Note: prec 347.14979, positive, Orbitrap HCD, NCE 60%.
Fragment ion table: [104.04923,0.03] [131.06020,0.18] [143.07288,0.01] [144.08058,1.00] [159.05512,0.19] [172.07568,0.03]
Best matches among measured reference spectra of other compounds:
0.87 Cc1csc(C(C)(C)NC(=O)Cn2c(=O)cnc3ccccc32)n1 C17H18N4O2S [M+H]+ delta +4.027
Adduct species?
[M+H]+
Which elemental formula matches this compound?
C20H18N4O2
Major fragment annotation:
172.07568 C11H10NO+, 159.05512 C9H7N2O+, 144.08058 C10H10N+, 131.06020 C8H7N2+
Structural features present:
amide, benzene ring, indole, furan
Which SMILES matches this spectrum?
Cn1cc(CC(=O)NCc2nccnc2-c2ccco2)c2ccccc21
